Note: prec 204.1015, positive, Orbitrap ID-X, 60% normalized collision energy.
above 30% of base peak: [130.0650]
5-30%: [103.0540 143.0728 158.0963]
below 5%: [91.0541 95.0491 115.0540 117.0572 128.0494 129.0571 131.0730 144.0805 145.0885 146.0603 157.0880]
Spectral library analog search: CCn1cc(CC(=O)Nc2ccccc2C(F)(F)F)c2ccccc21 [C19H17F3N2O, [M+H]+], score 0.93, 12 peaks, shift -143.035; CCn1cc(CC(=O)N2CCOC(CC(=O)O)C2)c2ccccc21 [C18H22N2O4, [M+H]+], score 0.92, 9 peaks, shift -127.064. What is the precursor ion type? [M+H]+. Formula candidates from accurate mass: C12H13NO2 (-2.0 ppm), C7H14ClN5 (+2.2 ppm), C7H13F4NO (+4.4 ppm). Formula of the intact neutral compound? C12H13NO2. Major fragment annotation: 158.0963 C11H12N+, 143.0728 C10H9N+, 130.0650 C9H8N+. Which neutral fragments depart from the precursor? CH2O2 (formic acid (or H2O + CO)) to 158.0963. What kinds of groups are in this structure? carboxylic acid; benzene ring; indole. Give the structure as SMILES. CCn1cc(CC(=O)O)c2ccccc21.
